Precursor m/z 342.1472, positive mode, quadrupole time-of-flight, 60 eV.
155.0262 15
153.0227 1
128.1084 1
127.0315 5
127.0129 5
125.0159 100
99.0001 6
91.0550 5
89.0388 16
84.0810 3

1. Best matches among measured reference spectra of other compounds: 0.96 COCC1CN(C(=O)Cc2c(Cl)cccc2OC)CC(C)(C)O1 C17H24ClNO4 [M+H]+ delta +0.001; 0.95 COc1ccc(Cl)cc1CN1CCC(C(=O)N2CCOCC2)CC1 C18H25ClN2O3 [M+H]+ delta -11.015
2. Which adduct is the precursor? [M+H]+
3. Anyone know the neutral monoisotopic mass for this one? 341.1394
4. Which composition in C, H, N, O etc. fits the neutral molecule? C17H24ClNO4
5. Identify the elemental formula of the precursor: C17H25ClNO4+
6. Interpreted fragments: 155.0262 C8H8ClO+; 125.0159 C7H6Cl+; 89.0388 C7H5+
7. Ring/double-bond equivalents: 6
8. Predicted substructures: amide, methoxy, benzene ring, morpholine, aryl chloride
9. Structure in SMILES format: C1N(C(=O)Cc2cc(Cl)ccc2OC)CC(COC)OC1(C)C
